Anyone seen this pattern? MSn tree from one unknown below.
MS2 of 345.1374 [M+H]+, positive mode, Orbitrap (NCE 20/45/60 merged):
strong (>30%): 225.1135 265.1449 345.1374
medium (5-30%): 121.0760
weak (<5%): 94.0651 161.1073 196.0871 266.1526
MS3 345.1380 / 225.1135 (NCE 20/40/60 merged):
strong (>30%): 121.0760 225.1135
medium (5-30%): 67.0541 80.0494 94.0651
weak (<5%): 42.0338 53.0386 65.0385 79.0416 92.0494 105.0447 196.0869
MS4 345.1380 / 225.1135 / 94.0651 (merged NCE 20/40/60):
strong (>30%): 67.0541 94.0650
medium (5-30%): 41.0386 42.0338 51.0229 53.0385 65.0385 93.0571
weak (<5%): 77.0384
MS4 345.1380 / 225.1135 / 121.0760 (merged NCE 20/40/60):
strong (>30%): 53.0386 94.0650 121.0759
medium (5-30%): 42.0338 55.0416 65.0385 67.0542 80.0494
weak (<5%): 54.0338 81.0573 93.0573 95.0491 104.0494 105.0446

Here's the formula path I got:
C17H21N4O2S+, minus C4H8O2S gives C13H13N4+, minus C6H4N2 gives C7H9N2+
1. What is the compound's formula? C17H20N4O2S
2. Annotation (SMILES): CS(=O)(=O)C1CCN(c2nc(-c3cccnc3)nc3c2CCC3)C1
